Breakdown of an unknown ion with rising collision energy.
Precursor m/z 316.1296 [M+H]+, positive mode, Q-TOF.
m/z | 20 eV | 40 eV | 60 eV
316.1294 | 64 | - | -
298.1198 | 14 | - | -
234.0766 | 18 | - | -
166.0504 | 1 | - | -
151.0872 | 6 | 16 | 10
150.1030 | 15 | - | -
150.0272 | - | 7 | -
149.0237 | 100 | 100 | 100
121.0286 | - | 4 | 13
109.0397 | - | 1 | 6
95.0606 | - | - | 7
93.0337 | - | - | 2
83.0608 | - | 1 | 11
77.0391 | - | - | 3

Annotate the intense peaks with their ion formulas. 298.1198 C16H16N3O3+, 234.0766 C12H12NO4+, 151.0872 C8H11N2O+, 150.1030 C8H12N3+, 149.0237 C8H5O3+, 121.0286 C7H5O2+, 83.0608 C4H7N2+
So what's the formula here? C16H17N3O4
2D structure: Cn1nccc1C1OCCC1NC(=O)c1cccc2c1OCO2
